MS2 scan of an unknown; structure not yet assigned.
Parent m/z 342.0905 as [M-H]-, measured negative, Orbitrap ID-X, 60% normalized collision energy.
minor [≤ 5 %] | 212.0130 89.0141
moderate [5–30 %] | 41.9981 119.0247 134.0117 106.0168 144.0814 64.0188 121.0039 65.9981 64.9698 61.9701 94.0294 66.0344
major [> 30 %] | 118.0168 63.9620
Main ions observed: 212.0130 C7H6N3O3S-, 144.0814 C10H10N-, 119.0247 C6H3N2O-, 118.0168 C6H2N2O-, 89.0141 C5HN2-, 64.9698 HO2S-, 63.9620 O2S-, 61.9701 NOS-. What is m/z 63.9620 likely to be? O2S-. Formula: C17H17N3O3S. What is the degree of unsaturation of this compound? 11. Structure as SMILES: Cc1ccc2c(c1)CCC2NS(=O)(=O)c1cnc2onc(C)c2c1.
